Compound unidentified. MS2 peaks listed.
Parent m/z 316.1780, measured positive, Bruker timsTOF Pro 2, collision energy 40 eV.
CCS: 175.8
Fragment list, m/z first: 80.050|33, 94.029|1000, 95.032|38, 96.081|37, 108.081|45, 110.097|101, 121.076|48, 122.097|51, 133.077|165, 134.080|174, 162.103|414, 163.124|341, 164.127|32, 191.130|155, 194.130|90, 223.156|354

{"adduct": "[M+H]+", "neutral_mass": "315.1695", "precursor_ion": "C16H22N5O2+", "formula": "C16H21N5O2", "groups": "amide, methoxy, pyrrolidine", "smiles": "COCc1n[nH]c(C2CN(C(=O)c3cc[nH]c3)CC2C2CC2)n1"}
